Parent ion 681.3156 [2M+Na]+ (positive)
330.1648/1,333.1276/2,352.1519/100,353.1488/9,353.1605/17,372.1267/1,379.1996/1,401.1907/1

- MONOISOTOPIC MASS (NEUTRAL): 329.1627
- Which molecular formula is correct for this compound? C19H23NO4
- Which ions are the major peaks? 352.1519 C19H23NNaO4+
- rdbe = 9
- Which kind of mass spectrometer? Bruker timsTOF Pro 2
- Which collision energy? 20 eV
- CCS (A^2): 250.2
